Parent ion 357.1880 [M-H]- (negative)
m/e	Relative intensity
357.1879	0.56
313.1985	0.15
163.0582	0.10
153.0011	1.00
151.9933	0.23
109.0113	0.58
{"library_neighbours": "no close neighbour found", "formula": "C22H30O2S", "fragments": "153.0011 C7H5O2S-; 151.9933 C7H4O2S-; 109.0113 C6H5S-", "class": "Lipids and lipid-like molecules > Prenol lipids > Sesquiterpenoids", "groups": "carboxylic acid, thioether, benzene ring, prenyl", "smiles": "CC(C)=CCCC(C)=CCCC(C)=CCSc1ccccc1C(=O)O", "name": "Salirasib", "instrument": "Orbitrap ID-X", "collision_energy": "NCE 20%"}
